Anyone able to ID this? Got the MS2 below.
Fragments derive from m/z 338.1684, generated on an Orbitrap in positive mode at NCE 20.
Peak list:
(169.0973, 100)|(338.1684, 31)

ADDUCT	[M+H]+
FRAGMENTS	169.0973 C8H13N2O2+
FORMULA	C17H21F2N3O2
GROUPS	imide; aniline nitrogen; urea; benzene ring; aryl fluoride
SMILES	CC1(C)NC(=O)N(CCCN2CCCc3cc(F)cc(F)c32)C1=O
